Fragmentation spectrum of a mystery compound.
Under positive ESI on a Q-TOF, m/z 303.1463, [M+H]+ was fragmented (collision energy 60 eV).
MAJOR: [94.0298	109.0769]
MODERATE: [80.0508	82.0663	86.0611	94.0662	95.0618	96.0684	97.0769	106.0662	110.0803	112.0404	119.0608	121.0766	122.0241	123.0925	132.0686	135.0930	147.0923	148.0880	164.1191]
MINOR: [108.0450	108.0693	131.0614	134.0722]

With [M+H]+ as the ion type, we get M = 303.1463 - 1.0073 = 302.1390.
The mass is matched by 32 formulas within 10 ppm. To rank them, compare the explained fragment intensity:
C15H18N4O3 +3.8 ppm, 98%
C9H19N8O2P +7.2 ppm, 98%
C12H19FN4O4 0.0 ppm, 97%
C13H23N2O4P -1.7 ppm, 97%
C10H19ClN8O +6.6 ppm, 97%
Tie-break: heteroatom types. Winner C15H18N4O3 (+3.8 ppm, RDBE 9); runner-up C9H19N8O2P needs more element kinds.
Peak-by-peak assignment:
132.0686 C8H8N2+, loss of C7H11N2O3
123.0925 C7H11N2+, loss of C8H8N2O3
109.0769 C6H9N2+, loss of C9H10N2O3
97.0769 C5H9N2+, loss of C10H10N2O3
94.0662 C6H8N+, loss of C9H11N3O3
94.0298 C5H4NO+, loss of C10H15N3O2
86.0611 C4H8NO+, loss of C11H11N3O2
Output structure Cc1nn(C)cc1C1OCCC1NC(=O)c1ncccc1O, formula C15H18N4O3.
